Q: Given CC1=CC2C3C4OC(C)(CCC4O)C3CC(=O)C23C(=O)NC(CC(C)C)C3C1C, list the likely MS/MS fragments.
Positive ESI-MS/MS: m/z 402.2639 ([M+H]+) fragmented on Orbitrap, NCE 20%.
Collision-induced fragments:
high (> 30 %): m/z 402.2633, 384.2538
mid (5–30 %): m/z 366.2429, 300.1952
